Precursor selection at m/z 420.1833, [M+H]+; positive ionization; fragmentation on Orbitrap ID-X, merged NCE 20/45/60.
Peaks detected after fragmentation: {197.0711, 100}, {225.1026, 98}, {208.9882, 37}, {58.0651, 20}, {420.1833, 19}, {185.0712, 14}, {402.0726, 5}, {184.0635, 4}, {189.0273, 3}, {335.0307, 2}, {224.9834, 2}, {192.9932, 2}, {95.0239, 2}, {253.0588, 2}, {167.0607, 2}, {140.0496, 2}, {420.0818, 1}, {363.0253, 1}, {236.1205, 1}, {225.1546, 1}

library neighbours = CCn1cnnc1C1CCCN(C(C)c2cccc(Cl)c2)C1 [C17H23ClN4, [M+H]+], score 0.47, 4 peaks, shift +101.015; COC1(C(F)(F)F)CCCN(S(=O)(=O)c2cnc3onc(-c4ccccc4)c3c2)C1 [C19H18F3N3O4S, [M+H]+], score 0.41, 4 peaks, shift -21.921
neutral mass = 419.1764
formula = C25H26ClN3O
precursor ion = C25H27ClN3O+
smiles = O=c1c2cccn2c2ccccc2n1CCCN1CCC(c2ccc(Cl)cc2)CC1
